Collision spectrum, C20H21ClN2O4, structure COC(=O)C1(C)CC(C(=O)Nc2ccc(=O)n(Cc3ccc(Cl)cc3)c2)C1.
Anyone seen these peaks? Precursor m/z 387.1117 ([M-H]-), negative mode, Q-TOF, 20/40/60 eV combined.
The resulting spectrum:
m/z  RelativeIntensity
107.0256  5
135.0202  89
162.0431  7
262.0964  32
387.1124  100
CCS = 204.0
